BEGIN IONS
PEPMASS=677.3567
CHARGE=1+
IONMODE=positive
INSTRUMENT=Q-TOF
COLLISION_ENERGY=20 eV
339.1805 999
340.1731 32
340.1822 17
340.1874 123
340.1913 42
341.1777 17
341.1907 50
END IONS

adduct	[2M+H]+
formula	C19H22N4O2
fragments	339.1805 C19H23N4O2+
